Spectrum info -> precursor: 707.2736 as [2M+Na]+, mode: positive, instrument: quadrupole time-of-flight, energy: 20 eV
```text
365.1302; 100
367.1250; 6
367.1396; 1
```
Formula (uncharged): C16H23FN2O3S
Calculated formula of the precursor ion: C32H46F2N4NaO6S2+
